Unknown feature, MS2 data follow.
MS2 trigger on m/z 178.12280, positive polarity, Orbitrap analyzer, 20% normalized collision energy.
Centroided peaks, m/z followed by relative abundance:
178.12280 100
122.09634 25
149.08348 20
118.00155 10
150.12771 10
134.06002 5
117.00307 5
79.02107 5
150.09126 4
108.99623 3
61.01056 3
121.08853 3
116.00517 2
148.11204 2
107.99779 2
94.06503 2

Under [M+H]+, neutral M equals 178.12280 - 1.0073 = 177.1155 Da.
One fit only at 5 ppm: C11H15NO (error +0.9 ppm, ring plus double bond equivalents 5).
With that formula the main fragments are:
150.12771 C10H16N+, loss of carbon monoxide (CO)
150.09126 C9H12NO+, loss of ethylene (C2H4)
149.08348 C9H11NO+, loss of C2H5
134.06002 C8H8NO+, loss of C3H8
122.09634 C8H12N+, loss of C3H4O
Best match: 4-(Diethylamino)benzaldehyde (C11H15NO), SMILES CCN(CC)c1ccc(C=O)cc1
Identify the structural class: Benzoyl derivatives
